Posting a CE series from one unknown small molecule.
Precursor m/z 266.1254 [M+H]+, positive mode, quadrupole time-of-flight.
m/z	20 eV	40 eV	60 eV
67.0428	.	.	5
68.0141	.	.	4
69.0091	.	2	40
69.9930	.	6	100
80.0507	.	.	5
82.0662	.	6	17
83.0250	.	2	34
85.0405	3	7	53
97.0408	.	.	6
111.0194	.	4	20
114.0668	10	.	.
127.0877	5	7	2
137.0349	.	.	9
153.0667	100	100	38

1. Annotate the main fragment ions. 153.0667 C7H9N2O2+, 114.0668 C4H8N3O+, 111.0194 C4H3N2O2+, 85.0405 C3H5N2O+, 83.0250 C3H3N2O+, 82.0662 C5H8N+, 69.0091 C2HN2O+
2. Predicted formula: C11H15N5O3
3. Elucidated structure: Cc1noc(CNC(=O)Nc2cc(C(C)C)on2)n1
